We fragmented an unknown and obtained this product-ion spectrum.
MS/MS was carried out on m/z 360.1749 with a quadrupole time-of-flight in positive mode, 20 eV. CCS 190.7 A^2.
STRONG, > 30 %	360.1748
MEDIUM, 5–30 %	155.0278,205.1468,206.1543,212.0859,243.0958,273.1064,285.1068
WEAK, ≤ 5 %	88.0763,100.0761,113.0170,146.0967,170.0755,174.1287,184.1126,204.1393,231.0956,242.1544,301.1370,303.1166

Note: [M+H]+ assumed; M = 360.1749 - 1.0073 = 359.1676 Da.
The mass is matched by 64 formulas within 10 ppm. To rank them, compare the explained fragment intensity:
C19H25N3O2S +2.4 ppm, 94%
C10H27FN7O2PS +2.1 ppm, 67%
C9H23F2N9O2S +3.6 ppm, 63%
C12H28ClFN5O2P +6.4 ppm, 60%
The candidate C19H25N3O2S wins on explained fragment intensity; error +2.4 ppm, RDBE 9.
How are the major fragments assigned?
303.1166 C16H19N2O2S+, loss of C3H7N
285.1068 C16H17N2OS+, loss of C3H9NO
273.1064 C15H17N2OS+, loss of morpholine (C4H9NO)
243.0958 C14H15N2S+, loss of C5H11NO2
212.0859 C9H14N3OS+, loss of C10H12O
206.1543 C13H20NO+, loss of C6H6N2OS
205.1468 C13H19NO+, loss of C6H7N2OS
155.0278 C6H7N2OS+, loss of C13H19NO
113.0170 C4H5N2S+, loss of C15H21NO2
Putative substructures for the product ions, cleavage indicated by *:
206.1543 *N1CC(c2cc(C)ccc2C)OCC1C
205.1468 *N1CC(c2cc(C)ccc2C)OCC1C
155.0278 *Cc1csc(NC(C)=O)n1
113.0170 *Cc1csc(N*)n1
Identified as N-(4-{[2-(2,5-dimethylphenyl)-5-methylmorpholin-4-yl]methyl}-1,3-thiazol-2-yl)acetamide (C19H25N3O2S); SMILES: n1c(CN2CC(c3cc(C)ccc3C)OCC2C)csc1NC(C)=O
